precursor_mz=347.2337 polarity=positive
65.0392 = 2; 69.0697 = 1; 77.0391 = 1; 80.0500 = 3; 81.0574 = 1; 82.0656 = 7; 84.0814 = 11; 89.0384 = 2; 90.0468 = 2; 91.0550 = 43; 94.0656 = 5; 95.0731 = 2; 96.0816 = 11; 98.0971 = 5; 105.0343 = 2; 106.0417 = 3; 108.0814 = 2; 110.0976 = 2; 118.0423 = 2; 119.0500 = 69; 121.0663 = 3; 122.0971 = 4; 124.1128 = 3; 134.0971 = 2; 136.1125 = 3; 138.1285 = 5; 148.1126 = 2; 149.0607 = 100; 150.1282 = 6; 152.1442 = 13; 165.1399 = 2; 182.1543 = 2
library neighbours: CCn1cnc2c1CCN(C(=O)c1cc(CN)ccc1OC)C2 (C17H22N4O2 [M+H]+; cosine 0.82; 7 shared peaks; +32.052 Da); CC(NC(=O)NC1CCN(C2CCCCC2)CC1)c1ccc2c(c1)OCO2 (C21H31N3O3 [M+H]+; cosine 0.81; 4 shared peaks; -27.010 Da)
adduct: [M+H]+
neutral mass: 346.2256
candidate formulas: C20H30N2O3 (+2.3 ppm), C18H27FN6 (-4.9 ppm), C14H31N6O2P (+5.2 ppm), C20H33ClF2 (+7.3 ppm); 19 CHNOPSFCl formulas within 10 ppm
formula: C20H30N2O3
rdbe: 7
smiles: COC(=O)c1cccc(CN2CCC(O)(CN3CCCCC3)CC2)c1
name: methyl 3-({4-hydroxy-4-[(piperidin-1-yl)methyl]piperidin-1-yl}methyl)benzoate
instrument: Bruker timsTOF Pro 2
collision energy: 60 eV
ccs: 183.4
